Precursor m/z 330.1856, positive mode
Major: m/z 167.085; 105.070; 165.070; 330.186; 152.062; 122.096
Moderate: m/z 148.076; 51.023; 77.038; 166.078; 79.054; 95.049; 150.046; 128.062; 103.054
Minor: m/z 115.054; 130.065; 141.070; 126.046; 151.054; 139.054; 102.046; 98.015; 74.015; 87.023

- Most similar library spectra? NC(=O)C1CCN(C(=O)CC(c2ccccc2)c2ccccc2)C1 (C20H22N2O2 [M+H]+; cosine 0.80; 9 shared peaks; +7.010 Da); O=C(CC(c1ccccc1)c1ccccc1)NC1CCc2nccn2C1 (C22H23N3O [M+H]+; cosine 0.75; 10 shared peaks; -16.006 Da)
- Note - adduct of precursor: [M+H]+
- Monoisotopic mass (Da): 329.1780
- What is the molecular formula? C23H23NO
- Which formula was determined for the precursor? C23H24NO+
- List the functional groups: amide; benzene ring
- Proposed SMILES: C(Cc1ccccc1)NC(=O)CC(c1ccccc1)c1ccccc1
- Instrument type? Orbitrap ID-X, MSn scans merged into one pseudo-MS2
- CE: stepped or merged NCE 20/30/40/60
